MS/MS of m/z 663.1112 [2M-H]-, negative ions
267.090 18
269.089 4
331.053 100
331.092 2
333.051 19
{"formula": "C13H17ClN2O4S", "groups": "amide, sulfonamide, benzene ring, aryl chloride", "smiles": "O=S(N)(=O)c1ccc(C(=O)NCC2CCCOC2)cc1Cl", "instrument": "Bruker timsTOF Pro 2", "collision_energy": "20/40/60 eV combined", "ccs": "244.2"}
